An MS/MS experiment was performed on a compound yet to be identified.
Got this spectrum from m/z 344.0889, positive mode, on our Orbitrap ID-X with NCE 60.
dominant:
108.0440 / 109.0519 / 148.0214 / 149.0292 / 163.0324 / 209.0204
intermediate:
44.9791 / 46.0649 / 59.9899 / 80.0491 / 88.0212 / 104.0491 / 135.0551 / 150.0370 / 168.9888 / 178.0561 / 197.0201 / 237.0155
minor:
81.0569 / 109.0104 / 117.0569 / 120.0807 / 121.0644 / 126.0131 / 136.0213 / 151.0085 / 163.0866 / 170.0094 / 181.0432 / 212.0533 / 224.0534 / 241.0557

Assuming [M+H]+, subtracting the adduct gives 344.0889 - 1.0073 = 343.0816 Da for the neutral.
Within 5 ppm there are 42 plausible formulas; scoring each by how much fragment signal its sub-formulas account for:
C17H17N3OS2 +0.9 ppm, 100%
C16H19ClFNO2S +2.1 ppm, 98%
C14H18FN3O2S2 -2.4 ppm, 100%
Rather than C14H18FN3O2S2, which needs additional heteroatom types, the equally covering C17H17N3OS2 is selected (+0.9 ppm, RDBE 11).
Reading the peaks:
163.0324 C8H7N2S+, loss of C9H11NOS
150.0370 C8H8NS+, loss of C9H10N2OS
149.0292 C8H7NS+, loss of C9H11N2OS
148.0214 C8H6NS+, loss of C9H12N2OS
109.0519 C6H7NO+, loss of C11H11N2S2
108.0440 C6H6NO+, loss of C11H12N2S2
59.9899 CH2NS+, loss of C16H16N2OS
Matched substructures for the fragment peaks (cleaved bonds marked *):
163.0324 *CNC(=S)Nc1ccc(*)cc1
150.0370 *Cc1nc2ccccc2s1
149.0292 *Cc1nc2ccccc2s1
148.0214 *Cc1nc2ccccc2s1
Pretty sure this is CCNC(=S)Nc1ccc(OCc2nc3ccccc3s2)cc1 - formula checks out as C17H17N3OS2.
